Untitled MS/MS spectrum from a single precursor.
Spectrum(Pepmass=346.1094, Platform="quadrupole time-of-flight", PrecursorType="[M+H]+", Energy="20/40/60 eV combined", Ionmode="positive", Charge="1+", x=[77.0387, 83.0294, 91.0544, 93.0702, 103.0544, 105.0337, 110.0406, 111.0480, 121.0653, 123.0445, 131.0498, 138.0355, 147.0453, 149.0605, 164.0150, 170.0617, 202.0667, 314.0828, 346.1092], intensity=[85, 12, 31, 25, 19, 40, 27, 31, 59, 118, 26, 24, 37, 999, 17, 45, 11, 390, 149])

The [M+H]+ assignment implies a neutral mass of 346.1094 - 1.0073 = 345.1021 Da.
Of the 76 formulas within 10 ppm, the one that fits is C18H16FNO5 (+2.5 ppm, RDBE 11).
Explaining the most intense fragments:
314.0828 C17H13FNO4+, loss of methanol (CH4O)
170.0617 C8H9FNO2+, loss of C10H8O3
123.0445 C7H7O2+, loss of C11H10FNO3
121.0653 C8H9O+, loss of C10H8FNO4
105.0337 C7H5O+, loss of C11H12FNO4; benzoyl
91.0544 C7H7+, loss of C11H10FNO5; benzyl/tropylium
77.0387 C6H5+, loss of C12H12FNO5; phenyl
Confirmed: COC(=O)c1cc(NC(=O)Cc2ccc3c(c2)OCCO3)ccc1F (C18H16FNO5).
